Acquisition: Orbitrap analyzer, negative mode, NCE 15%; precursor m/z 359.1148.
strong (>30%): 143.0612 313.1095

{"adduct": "[M+HCOO]-", "candidate_formulas": "C11H15F5N4O (0.0 ppm), C19H14N4O (-0.5 ppm), C11H16ClFN8 (-1.4 ppm), C16H15FN4O2 (-4.2 ppm), C12H11FN10 (+4.4 ppm); 24 CHNOPSFCl formulas within 5 ppm", "formula": "C19H14N4O", "neutral_losses": "CH2O2 (formic acid from the adduct) to 313.1095", "groups": "urea; benzene ring; pyridine", "smiles": "O=C(Nc1ccc2ncccc2c1)Nc1ccc2ncccc2c1", "name": "1,3-Di-6-quinolylurea"}
